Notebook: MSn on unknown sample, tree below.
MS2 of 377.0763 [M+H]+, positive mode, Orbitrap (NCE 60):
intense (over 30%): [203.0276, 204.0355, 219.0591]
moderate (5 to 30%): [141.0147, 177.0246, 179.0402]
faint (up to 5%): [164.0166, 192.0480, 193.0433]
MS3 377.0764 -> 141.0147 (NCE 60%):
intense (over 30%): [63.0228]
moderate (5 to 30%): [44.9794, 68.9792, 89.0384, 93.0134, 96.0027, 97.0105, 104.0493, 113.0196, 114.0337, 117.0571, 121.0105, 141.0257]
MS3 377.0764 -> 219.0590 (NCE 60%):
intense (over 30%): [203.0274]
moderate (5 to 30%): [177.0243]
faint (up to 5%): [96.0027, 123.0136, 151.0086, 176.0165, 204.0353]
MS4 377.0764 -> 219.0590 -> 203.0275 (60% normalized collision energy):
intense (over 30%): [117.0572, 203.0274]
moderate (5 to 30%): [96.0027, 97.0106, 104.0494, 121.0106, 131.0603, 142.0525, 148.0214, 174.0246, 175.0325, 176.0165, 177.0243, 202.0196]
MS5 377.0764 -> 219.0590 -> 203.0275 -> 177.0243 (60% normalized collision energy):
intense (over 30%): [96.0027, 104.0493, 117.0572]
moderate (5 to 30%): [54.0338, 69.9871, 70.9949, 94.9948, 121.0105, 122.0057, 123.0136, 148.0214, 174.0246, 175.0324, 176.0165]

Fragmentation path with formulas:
C18H15F2N2O3S+ -(C11H12N2O2S)-> C7H3F2O+
C18H15F2N2O3S+ -(C7H4F2O2)-> C11H11N2OS+ -(CH4)-> C10H7N2OS+ -(CN)-> C9H7NOS+
Question: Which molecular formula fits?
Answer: C18H14F2N2O3S
Question: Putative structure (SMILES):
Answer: C(=O)(OC1CN(c2nc3c(OC)cccc3s2)C1)c1c(F)cccc1F
